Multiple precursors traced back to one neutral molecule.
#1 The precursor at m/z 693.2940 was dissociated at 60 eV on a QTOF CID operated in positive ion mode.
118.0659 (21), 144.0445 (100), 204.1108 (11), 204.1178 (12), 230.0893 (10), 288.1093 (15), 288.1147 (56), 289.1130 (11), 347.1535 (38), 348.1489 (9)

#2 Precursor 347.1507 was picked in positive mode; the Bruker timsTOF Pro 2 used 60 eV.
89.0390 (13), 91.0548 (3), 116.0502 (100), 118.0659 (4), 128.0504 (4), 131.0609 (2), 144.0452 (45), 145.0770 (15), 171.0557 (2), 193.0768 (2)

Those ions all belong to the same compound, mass 346.1434 from 693.2940 as [2M+H]+, 346.1434 from 347.1507 as [M+H]+.
FORMULA	C20H18N4O2
FRAGMENTS	from the [2M+H]+ precursor, 288.1147 C18H14N3O+; 144.0445 C9H6NO+; 118.0659 C8H8N+
NAME	N-{1-[(methylcarbamoyl)methyl]-1H-indol-6-yl}-1H-indole-6-carboxamide
SMILES	CNC(=O)Cn1ccc2ccc(NC(=O)c3ccc4cc[nH]c4c3)cc21
